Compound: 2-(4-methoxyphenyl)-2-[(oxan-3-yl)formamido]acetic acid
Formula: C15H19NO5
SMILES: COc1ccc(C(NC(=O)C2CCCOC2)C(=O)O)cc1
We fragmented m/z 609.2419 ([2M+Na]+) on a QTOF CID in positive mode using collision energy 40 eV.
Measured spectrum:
mz,intensity
152.068,48
153.052,20
159.042,32
187.037,255
316.117,999
Collision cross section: 246.1
